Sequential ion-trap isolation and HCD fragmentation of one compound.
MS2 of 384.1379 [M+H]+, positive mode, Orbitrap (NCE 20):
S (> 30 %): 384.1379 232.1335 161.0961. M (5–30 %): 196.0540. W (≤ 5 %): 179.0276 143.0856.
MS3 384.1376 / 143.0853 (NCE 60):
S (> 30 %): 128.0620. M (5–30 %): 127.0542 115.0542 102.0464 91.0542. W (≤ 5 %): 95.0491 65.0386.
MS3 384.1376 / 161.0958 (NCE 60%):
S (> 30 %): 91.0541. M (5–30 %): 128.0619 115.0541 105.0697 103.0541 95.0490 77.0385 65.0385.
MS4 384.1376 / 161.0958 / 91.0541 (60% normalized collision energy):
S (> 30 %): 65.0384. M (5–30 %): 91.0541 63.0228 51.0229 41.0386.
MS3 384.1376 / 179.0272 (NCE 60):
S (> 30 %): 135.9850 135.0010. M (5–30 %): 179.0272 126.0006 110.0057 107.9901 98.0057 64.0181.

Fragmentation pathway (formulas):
C20H22N3O3S+, minus C9H11N3O3S gives C11H11+
C20H22N3O3S+, minus C9H9N3O2S gives C11H13O+, minus C4H6O gives C7H7+
C20H22N3O3S+, minus C12H15NO2 gives C8H7N2OS+
FORMULA	C20H21N3O3S
SMILES	n1cn(CCNC(=O)C2(c3ccccc3)CCOCC2)c(=O)c2sccc12
